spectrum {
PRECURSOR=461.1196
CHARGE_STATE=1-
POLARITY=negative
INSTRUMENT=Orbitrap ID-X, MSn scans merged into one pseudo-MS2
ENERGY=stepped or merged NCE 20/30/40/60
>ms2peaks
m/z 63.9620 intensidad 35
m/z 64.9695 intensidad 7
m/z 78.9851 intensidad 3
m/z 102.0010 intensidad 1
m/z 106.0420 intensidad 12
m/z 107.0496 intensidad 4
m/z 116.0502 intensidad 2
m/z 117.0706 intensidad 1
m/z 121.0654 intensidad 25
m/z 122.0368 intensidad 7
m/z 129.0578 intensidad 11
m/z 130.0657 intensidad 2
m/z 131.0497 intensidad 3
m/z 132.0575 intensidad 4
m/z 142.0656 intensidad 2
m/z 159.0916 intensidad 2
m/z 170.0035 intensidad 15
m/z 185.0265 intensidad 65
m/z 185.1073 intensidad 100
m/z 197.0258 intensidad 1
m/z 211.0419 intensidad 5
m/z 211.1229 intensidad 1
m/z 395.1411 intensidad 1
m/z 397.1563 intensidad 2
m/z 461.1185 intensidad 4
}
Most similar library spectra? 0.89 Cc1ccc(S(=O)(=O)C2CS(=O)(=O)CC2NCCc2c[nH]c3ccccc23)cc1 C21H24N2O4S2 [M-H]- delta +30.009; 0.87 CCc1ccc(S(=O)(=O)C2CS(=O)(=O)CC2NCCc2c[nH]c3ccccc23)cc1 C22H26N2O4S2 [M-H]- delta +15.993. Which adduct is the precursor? [M-H]-. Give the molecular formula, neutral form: C22H26N2O5S2. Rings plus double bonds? 11. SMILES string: c1(S(=O)(=O)C2CS(=O)(=O)CC2NCCc2c[nH]c3ccccc23)ccc(OC)c(C)c1.
